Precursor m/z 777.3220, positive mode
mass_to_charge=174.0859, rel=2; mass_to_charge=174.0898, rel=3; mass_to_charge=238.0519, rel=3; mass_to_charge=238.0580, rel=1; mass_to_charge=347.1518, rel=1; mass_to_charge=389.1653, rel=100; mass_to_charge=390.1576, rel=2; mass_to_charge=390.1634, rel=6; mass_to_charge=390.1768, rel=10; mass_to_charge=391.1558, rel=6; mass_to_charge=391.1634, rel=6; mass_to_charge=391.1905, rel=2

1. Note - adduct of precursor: [2M+H]+
2. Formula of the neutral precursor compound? C19H24N4O3S
3. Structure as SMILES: CC(=O)N1c2ccc(S(=O)(=O)NCC3CCn4ccnc4C3)cc2CC1C
4. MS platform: Bruker timsTOF Pro 2
5. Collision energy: 60 eV
6. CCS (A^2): 280.4
